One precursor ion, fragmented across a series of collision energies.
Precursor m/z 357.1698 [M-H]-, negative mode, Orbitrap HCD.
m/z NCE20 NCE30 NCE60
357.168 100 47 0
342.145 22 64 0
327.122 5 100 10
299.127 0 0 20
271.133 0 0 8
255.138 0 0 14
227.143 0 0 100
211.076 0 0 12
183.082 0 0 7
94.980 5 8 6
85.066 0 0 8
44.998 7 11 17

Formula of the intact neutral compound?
C21H26O5
NP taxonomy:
Shikimates and Phenylpropanoids; Diarylheptanoids
Deduced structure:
COc1c2cc(c(O)c1OC)CCCCC(O)CCc1ccc(O)c-2c1
Name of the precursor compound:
Myricanol
Dominant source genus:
Morella
